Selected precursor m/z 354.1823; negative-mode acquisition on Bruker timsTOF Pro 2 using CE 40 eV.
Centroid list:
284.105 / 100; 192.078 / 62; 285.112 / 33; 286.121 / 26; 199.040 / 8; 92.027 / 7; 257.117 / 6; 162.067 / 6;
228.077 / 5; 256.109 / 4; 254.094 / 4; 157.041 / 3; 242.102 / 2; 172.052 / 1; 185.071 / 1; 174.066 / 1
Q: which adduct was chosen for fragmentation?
[M-H]-
Monoisotopic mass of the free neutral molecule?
355.1896
Elemental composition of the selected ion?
C20H24N3O3-
Note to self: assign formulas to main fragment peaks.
285.112 C15H15N3O3-, 284.105 C15H14N3O3-, 192.078 C9H10N3O2-
Peak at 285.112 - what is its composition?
C15H15N3O3-
The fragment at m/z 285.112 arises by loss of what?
C5H9
From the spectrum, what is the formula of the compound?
C20H25N3O3
Double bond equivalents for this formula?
10
Which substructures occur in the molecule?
amide; benzene ring; pyrazole; prenyl
Report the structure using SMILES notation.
CC(C)=CCOc1cccc(C(=O)Nc2cc(C3CCOCC3)[nH]n2)c1
Best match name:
3-[(3-methylbut-2-en-1-yl)oxy]-N-[5-(oxan-4-yl)-1H-pyrazol-3-yl]benzamide
